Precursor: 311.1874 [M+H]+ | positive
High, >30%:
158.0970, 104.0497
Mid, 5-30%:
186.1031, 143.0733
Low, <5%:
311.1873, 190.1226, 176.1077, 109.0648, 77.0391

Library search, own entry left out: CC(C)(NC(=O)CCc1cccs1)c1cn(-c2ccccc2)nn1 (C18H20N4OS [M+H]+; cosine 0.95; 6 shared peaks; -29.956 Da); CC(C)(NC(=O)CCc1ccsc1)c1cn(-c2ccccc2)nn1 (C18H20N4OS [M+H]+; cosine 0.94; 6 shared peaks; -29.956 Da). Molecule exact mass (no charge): 310.1794. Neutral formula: C18H22N4O. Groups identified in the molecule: amide, benzene ring. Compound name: N-[2-(1-phenyl-1H-1,2,3-triazol-4-yl)propan-2-yl]bicyclo[3.1.0]hexane-6-carboxamide. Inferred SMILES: CC(C)(NC(=O)C1C2CCCC21)c1cn(-c2ccccc2)nn1. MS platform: Bruker timsTOF Pro 2. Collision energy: 20 eV. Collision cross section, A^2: 183.9.
